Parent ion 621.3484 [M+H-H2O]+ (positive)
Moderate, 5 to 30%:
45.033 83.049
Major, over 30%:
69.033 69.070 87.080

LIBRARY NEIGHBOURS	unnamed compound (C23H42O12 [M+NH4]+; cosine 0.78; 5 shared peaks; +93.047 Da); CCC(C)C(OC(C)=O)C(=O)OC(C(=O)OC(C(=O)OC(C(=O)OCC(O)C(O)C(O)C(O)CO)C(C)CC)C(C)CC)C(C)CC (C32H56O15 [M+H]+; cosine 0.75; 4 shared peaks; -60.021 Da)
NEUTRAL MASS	638.3514
FORMULA	C30H54O14
PRECURSOR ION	C30H53O13+
SMILES	O(C(=O)C(O)C(C)CC)C(C(=O)OC(C(=O)OC(C(=O)OCC(O)C(O)C(O)C(O)CO)C(C)CC)C(C)CC)C(C)CC
INSTRUMENT	Orbitrap ID-X
COLLISION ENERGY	60% (normalized)
